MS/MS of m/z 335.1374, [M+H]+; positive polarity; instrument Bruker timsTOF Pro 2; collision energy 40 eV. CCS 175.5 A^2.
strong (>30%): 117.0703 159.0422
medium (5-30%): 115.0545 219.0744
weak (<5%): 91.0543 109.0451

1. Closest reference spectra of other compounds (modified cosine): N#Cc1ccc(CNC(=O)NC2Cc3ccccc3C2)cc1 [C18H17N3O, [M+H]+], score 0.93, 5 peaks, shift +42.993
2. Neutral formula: C18H17F3N2O
3. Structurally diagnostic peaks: 91.0543 = benzyl/tropylium
4. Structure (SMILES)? O=C(NCc1ccc(C(F)(F)F)cc1)NC1CCc2ccccc21
